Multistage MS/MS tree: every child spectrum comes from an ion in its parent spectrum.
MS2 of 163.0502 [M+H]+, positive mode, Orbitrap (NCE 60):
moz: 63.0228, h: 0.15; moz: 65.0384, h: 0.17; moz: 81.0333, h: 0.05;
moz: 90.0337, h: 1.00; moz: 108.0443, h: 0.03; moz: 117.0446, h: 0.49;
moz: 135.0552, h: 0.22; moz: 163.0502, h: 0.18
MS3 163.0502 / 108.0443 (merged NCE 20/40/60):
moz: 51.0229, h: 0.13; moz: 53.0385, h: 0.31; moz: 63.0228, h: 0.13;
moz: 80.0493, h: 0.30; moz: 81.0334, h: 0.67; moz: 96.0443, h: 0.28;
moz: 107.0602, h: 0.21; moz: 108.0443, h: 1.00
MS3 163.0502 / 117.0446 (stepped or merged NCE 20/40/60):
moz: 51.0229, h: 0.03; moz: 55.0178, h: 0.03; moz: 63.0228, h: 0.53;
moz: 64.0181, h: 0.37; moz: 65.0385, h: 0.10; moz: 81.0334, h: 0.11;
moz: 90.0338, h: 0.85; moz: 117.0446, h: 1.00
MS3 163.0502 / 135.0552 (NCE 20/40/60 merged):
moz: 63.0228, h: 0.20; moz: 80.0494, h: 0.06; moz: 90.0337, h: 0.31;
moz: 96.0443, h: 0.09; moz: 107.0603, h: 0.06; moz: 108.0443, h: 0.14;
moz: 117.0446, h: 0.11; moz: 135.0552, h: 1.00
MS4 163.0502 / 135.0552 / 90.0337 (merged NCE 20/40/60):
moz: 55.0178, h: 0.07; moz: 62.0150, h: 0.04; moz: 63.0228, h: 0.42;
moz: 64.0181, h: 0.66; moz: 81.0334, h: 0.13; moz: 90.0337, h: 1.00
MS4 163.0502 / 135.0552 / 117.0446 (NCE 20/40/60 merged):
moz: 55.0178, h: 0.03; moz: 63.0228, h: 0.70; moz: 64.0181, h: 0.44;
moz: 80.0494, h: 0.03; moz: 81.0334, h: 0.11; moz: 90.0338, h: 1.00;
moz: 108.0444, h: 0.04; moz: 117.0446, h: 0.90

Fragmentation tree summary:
C8H7N2O2+, minus C2HNO gives C6H6NO+
C8H7N2O2+, minus CH2O2 gives C7H5N2+
C8H7N2O2+, minus CO gives C7H7N2O+, minus CH3NO gives C6H4N+
C8H7N2O2+, minus CO gives C7H7N2O+, minus H2O gives C7H5N2+
Formula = C8H6N2O2
Smiles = O=C(O)c1cn2ccccc2n1
